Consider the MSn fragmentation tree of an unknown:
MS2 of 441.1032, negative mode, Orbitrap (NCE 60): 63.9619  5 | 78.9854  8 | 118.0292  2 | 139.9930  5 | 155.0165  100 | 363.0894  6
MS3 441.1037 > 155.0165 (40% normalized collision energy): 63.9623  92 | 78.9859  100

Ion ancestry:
C21H18FN4O4S- -(C14H11FN4O2)-> C7H7O2S-
What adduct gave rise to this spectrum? [M-H]-. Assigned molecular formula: C21H19FN4O4S. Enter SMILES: CC1(c2ccc(S(C)(=O)=O)cc2)NC(=O)N(Cc2ccn(-c3ccccc3F)n2)C1=O.
